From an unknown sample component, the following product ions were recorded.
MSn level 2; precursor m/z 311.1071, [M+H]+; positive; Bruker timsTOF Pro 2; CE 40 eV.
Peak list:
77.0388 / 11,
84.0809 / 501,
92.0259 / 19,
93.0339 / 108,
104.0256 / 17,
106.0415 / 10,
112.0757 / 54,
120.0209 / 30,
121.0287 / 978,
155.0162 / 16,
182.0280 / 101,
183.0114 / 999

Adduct [M+H]+ -> M = 311.1071 - 1.0073 = 310.0998 Da
Accurate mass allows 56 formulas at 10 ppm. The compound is C14H18N2O4S (+3.5 ppm, 7 rings plus double bonds).
Here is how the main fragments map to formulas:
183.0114 C8H7O3S+, loss of C6H12N2O
182.0280 C8H8NO2S+, loss of C6H11NO2
121.0287 C7H5O2+, loss of C7H14N2O2S
112.0757 C6H10NO+, loss of C8H9NO3S
93.0339 C6H5O+, loss of C8H14N2O3S
84.0809 C5H10N+, loss of C9H9NO4S
Interpreted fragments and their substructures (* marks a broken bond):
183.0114 *C(=O)c1ccc(S(C)(=O)=O)cc1
112.0757 *C1CCCCNC1=O
It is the C14H18N2O4S compound drawn as CS(=O)(=O)c1ccc(C(=O)NC2CCCCNC2=O)cc1.
